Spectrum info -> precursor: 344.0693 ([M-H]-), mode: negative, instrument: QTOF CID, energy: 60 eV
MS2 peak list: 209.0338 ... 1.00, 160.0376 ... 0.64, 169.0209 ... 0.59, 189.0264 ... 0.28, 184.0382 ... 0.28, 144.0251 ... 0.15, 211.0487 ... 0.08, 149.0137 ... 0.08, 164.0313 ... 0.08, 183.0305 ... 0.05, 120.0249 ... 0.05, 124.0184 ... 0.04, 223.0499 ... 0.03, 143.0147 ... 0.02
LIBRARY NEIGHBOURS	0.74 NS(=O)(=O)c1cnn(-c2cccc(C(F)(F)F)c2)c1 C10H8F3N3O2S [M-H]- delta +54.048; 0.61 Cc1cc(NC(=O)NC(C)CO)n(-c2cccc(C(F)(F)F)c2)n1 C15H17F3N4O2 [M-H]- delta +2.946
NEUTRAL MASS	345.0759
CANDIDATE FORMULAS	C16H18ClF2NOS (0.0 ppm), C14H14F3N3O2S (+2.0 ppm), C13H16FN3O5S (-8.4 ppm); 98 CHNOPSFCl formulas within 10 ppm
FORMULA	C14H14F3N3O2S
PRECURSOR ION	C14H13F3N3O2S-
FRAGMENTS	211.0487 C10H6F3N2-; 209.0338 C10H4F3N2-; 189.0264 C10H3F2N2-; 169.0209 C10H2FN2-
GROUPS	sulfonamide; benzene ring; pyrazole; trifluoromethyl
SMILES	c1ccc(C(F)(F)F)cc1-n1cc(S(=O)(=O)NC2(C)CC2)cn1
NAME	N-(1-methylcyclopropyl)-1-[3-(trifluoromethyl)phenyl]-1H-pyrazole-4-sulfonamide
